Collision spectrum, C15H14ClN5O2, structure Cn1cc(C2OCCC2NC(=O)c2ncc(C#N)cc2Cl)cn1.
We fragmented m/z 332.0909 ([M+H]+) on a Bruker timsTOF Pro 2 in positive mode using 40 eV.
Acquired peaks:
- > 30 %: 136.9904 [C6H2ClN2+], 95.0607 [C5H7N2+], 164.9856 [C7H2ClN2O+], 232.0277 [C11H7ClN3O+]
- 5–30 %: 149.0951, 133.0768 [C8H9N2+], 121.0762 [C7H9N2+], 176.0820 [C9H10N3O+], 151.0061 [C7H4ClN2+], 204.0330 [C10H7ClN3+], 296.0702 [C15H11ClN5+], 123.0557 [C6H7N2O+], 206.0123 [C9H5ClN3O+], 109.0763 [C6H9N2+], 148.0873 [C8H10N3+], 123.0918 [C7H11N2+], 151.0866 [C8H11N2O+], 164.0012 [C7H3ClN3+], 250.0383 [C11H9ClN3O2+], 155.0012 [C6H4ClN2O+]
CCS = 184.3
